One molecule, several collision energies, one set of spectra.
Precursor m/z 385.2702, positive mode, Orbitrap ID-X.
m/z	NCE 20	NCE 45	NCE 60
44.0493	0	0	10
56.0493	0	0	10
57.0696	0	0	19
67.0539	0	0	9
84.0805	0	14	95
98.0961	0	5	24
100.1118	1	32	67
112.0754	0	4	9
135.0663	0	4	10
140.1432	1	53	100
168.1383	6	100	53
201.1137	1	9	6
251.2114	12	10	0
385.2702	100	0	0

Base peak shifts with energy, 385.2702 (C21H33N6O+) first, then 140.1432 (C9H18N+) at the top of the ramp.
1. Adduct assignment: [M+H]+
2. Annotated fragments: 251.2114 C15H27N2O+, 168.1383 C10H18NO+, 140.1432 C9H18N+, 100.1118 C6H14N+, 98.0961 C6H12N+, 84.0805 C5H10N+, 57.0696 C4H9+, 56.0493 C3H6N+
3. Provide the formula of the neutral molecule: C21H32N6O
4. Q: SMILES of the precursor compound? CC(C)CN1CCCC(C(=O)NCC(Nc2ncnn3cccc23)C2CC2)C1
5. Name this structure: N-[2-cyclopropyl-2-({pyrrolo[2,1-f][1,2,4]triazin-4-yl}amino)ethyl]-1-(2-methylpropyl)piperidine-3-carboxamide
